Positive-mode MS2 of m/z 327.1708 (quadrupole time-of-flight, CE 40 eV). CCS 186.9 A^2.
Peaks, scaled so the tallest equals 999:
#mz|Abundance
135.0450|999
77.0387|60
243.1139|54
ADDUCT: [M+H]+
FORMULA: C19H22N2O3
SMILES: COc1ccccc1C(=O)Nc1ccc(NC2CCOCC2)cc1
NAME: 2-methoxy-N-{4-[(oxan-4-yl)amino]phenyl}benzamide
